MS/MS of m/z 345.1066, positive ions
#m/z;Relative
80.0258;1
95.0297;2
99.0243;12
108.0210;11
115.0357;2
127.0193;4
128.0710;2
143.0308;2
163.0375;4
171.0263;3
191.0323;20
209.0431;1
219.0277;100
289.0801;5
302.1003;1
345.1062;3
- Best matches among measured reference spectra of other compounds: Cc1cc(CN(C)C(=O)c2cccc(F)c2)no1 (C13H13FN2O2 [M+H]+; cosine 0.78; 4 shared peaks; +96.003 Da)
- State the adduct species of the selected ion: [M+H]+
- Which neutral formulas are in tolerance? C16H11F3N6 (-1.2 ppm), C15H15F3N2O4 (+2.7 ppm), C10H16ClF3N6O2 (+5.2 ppm), C12H19F3N2O4S (-7.1 ppm), C14H18F5O2P (+8.3 ppm); 95 CHNOPSFCl formulas within 10 ppm
- Chemical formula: C15H15F3N2O4
- Annotate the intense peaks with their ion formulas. 289.0801 C12H12F3N2O3+, 219.0277 C9H6F3O3+, 191.0323 C8H6F3O2+, 163.0375 C7H6F3O+, 108.0210 C6H4O2+
- Write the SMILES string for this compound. CCc1onc(C)c1NC(=O)c1cc(O)cc(OCC(F)(F)F)c1
- Instrument: Bruker timsTOF Pro 2
- CE: 20/40/60 eV combined
- CCS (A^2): 185.8
